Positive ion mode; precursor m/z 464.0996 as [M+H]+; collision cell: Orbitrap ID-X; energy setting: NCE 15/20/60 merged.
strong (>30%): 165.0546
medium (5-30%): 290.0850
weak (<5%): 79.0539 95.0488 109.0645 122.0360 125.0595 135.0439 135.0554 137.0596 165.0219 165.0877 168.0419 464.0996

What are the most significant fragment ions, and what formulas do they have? 290.0850 C15H16NO3S+; 165.0546 C9H9O3+. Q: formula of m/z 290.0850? C15H16NO3S+. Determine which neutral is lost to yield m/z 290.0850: C7H7FO2S. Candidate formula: C22H22FNO5S2. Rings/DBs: 12. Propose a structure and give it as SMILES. COc1ccc(C(=O)NCC(c2cccs2)S(=O)(=O)c2ccc(F)c(C)c2)c(OC)c1.
